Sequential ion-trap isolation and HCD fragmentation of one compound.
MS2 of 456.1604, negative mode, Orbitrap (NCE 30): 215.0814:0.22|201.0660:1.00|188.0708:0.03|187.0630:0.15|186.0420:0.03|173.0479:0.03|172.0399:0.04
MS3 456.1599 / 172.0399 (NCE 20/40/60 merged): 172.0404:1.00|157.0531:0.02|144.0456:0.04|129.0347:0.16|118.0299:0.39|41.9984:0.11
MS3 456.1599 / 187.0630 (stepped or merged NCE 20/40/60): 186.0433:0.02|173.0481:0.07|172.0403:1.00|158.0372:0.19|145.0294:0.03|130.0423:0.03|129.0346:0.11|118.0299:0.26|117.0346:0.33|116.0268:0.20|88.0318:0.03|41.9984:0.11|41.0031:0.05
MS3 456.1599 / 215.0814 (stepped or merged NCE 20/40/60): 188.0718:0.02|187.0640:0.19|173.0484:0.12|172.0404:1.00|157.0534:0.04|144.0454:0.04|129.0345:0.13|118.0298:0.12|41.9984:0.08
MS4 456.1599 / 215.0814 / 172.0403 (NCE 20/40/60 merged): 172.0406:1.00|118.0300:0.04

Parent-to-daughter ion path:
C23H26N3O5S-, minus C11H15NO3S gives C12H11N2O2-, minus C2H5N gives C10H6NO2-
Adduct	[M-H]-
Formula	C23H27N3O5S
Smiles	COc1ccc(-c2ccc(=O)n(CCNS(=O)(=O)c3cc(C)c(OC)c(C)c3C)n2)cc1
